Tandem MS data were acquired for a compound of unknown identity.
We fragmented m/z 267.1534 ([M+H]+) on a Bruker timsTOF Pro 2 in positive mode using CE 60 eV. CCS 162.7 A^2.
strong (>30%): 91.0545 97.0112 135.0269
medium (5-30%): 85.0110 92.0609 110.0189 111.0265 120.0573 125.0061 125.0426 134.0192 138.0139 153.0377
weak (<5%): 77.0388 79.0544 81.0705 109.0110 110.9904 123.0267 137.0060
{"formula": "C14H22N2OS", "smiles": "CNCC1CCN(C(=O)c2sccc2C(C)C)C1"}
